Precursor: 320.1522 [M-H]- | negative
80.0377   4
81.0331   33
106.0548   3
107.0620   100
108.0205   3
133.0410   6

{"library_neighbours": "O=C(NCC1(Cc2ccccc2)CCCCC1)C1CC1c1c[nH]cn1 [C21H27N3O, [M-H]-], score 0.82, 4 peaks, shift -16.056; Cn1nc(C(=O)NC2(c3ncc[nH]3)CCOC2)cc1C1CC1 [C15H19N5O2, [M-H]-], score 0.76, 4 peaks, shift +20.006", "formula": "C18H19N5O", "rdbe": "12", "smiles": "CC(c1ccccc1)n1cc(NC(=O)c2c[nH]nc2C2CC2)cn1", "name": "3-cyclopropyl-N-[1-(1-phenylethyl)-1H-pyrazol-4-yl]-1H-pyrazole-4-carboxamide", "instrument": "Bruker timsTOF Pro 2", "collision_energy": "60 eV", "ccs": "191.2"}
